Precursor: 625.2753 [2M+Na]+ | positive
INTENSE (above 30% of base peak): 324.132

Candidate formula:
C16H19N3O3
Which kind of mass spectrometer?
Bruker timsTOF Pro 2
Energy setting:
20 eV
CCS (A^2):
233.2
